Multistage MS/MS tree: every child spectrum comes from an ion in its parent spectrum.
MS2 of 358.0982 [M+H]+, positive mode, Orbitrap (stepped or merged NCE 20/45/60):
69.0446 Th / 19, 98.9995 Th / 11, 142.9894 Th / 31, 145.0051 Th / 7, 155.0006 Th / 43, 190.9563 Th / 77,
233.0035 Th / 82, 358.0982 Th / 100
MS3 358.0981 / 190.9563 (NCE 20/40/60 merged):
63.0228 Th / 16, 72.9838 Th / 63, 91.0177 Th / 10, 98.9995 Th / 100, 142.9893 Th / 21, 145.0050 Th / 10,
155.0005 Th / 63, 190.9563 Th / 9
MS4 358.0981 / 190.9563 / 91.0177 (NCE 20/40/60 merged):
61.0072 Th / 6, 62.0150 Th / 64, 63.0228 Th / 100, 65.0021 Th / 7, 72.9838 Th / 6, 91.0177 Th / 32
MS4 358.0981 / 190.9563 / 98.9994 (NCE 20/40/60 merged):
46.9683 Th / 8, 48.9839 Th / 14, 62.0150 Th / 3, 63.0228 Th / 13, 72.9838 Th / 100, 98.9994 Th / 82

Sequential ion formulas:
C15H21ClN3O3S+, minus C9H17N3 gives C6H4ClO3S+, minus ClHO2S gives C6H3O+
C15H21ClN3O3S+, minus C9H17N3 gives C6H4ClO3S+, minus CO3S gives C5H4Cl+
1. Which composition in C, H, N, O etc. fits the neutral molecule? C15H20ClN3O3S
2. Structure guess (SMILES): c1(OCCC)cc(S(=O)(=O)NCCCn2ccnc2)ccc1Cl
